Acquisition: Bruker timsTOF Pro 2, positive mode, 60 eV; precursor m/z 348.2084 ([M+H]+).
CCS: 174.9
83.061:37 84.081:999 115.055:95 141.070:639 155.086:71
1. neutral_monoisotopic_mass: 347.1998
2. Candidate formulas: C19H26FN3O2 (+0.6 ppm), C12H26FN9S (-1.3 ppm), C22H25N3O (+3.9 ppm), C12H23F2N9O (+5.1 ppm), C17H25F4N3 (+7.7 ppm); 26 CHNOPSFCl formulas within 10 ppm
3. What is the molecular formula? C22H25N3O
4. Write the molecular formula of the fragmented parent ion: C22H26N3O+
5. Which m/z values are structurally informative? 84.081 = tetrahydropyridinium (piperidine type)
6. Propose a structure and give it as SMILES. Cc1nccn1C1CCCN(C(=O)CCc2ccc3ccccc3c2)C1
7. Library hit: 1-[3-(2-methyl-1H-imidazol-1-yl)piperidin-1-yl]-3-(naphthalen-2-yl)propan-1-one
